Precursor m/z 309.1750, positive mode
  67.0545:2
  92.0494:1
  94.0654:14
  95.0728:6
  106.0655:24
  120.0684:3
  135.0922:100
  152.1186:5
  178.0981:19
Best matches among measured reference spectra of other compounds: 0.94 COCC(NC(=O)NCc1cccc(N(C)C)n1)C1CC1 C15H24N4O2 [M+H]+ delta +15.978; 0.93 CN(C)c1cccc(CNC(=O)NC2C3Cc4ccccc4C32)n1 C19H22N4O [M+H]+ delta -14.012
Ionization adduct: [M+H]+
Deduce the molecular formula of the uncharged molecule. C15H24N4OS
Major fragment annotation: 178.0981 C9H12N3O+; 135.0922 C8H11N2+; 106.0655 C7H8N+; 95.0728 C6H9N+; 94.0654 C6H8N+
Structure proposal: CSC1CCC(NC(=O)NCc2cccc(N(C)C)n2)C1
MS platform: Bruker timsTOF Pro 2
Which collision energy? 40 eV
CCS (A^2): 177.3
